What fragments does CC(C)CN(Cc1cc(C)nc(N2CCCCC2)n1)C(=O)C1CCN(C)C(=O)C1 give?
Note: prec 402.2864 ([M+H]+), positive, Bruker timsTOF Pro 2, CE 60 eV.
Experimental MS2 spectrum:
strong (>30%): 219.161 [C12H19N4+] 205.145 [C11H17N4+] 190.134 [C11H16N3+] 178.134 [C10H16N3+] 162.103 [C9H12N3+] 140.071 [C7H10NO2+] 112.076 [C6H10NO+] 84.081 [C5H10N+]
medium (5-30%): 263.223 [C15H27N4+] 262.214 261.207 [C15H25N4+] 207.160 [C11H19N4+] 203.129 [C11H15N4+] 192.149 [C11H18N3+] 176.118 [C10H14N3+] 166.134 96.045 [C5H6NO+] 94.065 [C6H8N+] 82.065 [C5H8N+]
Ion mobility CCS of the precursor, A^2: 198.4
